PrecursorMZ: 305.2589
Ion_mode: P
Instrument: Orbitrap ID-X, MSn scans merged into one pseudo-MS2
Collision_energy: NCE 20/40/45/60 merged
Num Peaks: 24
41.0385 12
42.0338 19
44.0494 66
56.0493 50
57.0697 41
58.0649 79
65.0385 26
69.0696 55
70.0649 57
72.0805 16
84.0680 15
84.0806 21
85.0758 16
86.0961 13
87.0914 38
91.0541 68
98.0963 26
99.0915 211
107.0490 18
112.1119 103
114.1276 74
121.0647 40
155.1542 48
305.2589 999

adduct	[M+H]+
neutral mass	304.2515
candidate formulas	C19H32N2O (+0.5 ppm), C16H33FN2O2 (-3.2 ppm), C17H37O2P (-4.9 ppm)
formula	C19H32N2O
diagnostic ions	57.0697 = butyl cation
name	2-tert-butylphenyl 5-(1-piperazinyl)pentyl ether
smiles	CC(C)(C)c1ccccc1OCCCCCN1CCNCC1
